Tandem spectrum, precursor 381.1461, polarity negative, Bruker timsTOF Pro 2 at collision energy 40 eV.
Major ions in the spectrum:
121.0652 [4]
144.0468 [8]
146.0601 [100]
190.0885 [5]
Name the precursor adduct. [M-H]-. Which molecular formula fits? C21H22N2O5. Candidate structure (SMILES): COc1ccc(CNC(=O)CCN2C(=O)CCc3ccccc32)cc1C(=O)O.
